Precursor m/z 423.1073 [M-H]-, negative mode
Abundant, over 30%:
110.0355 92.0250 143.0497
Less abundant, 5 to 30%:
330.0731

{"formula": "C22H15F3N4O2", "fragments": "143.0497 C10H7O-, 110.0355 C4H4N3O-, 92.0250 C4H2N3-", "groups": "amide; benzene ring; pyrimidine; trifluoromethyl", "smiles": "c1ccc(C(=O)Nc2cccc(C(F)(F)F)c2)c2ccc(Oc3ccnc(N)n3)cc12", "instrument": "Orbitrap ID-X", "collision_energy": "NCE 60"}
